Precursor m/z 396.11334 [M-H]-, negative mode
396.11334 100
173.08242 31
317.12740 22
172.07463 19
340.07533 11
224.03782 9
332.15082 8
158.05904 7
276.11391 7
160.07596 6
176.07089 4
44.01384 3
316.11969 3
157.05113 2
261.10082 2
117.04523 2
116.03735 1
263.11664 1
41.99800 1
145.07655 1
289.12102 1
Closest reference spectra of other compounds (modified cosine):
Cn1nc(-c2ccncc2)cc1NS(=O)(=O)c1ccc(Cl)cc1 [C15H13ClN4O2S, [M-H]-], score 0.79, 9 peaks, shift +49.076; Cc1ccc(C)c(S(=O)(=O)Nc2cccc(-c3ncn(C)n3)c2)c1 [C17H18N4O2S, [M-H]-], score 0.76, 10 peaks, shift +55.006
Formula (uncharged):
C19H19N5O3S
Formula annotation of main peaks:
224.03782 C10H10NO3S-; 173.08242 C9H9N4-; 160.07596 C10H10NO-
How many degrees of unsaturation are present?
13
Substructures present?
lactam, aniline nitrogen, sulfonamide, benzene ring
Top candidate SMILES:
c1cc(NS(=O)(=O)c2ccc(N3CCCC3=O)cc2)ccc1-c1nncn1C
Which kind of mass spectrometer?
Orbitrap ID-X
Energy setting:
merged NCE 20/60
